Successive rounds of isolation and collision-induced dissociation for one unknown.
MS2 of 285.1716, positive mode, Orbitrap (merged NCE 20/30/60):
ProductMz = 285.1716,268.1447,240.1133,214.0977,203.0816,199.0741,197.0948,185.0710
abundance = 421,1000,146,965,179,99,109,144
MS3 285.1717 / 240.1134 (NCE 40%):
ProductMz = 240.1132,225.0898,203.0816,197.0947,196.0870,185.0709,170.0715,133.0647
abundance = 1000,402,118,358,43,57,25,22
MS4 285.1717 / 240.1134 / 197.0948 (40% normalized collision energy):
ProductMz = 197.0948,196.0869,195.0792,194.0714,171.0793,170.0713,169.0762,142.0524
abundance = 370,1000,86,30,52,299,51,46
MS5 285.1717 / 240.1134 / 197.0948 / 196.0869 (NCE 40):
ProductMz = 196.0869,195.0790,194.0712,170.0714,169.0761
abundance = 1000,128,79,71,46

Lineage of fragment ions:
C16H21N4O+, minus C2H7N gives C14H14N3O+, minus C2H3O gives C12H11N3+, minus H gives C12H10N3+
ADDUCT: [M+H]+
FORMULA: C16H20N4O
SMILES: COc1ccc(-c2ccnc(N3CCC(N)CC3)n2)cc1
NAME: 1-[4-(4-methoxyphenyl)pyrimidin-2-yl]piperidin-4-amine
